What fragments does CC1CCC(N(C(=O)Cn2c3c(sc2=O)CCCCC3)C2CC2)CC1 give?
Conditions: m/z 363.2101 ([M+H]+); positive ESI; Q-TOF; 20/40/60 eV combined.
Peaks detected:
strong (>30%): 154.069 [C8H12NS+] 182.064 [C9H12NOS+] 210.060 [C10H12NO2S+]
medium (5-30%): 154.160 [C10H20N+]
weak (<5%): 93.070 [C7H9+] 98.006 [C4H4NS+] 267.117 [C13H19N2O2S+] 363.211 [C20H31N2O2S+]
CCS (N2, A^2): 189.5
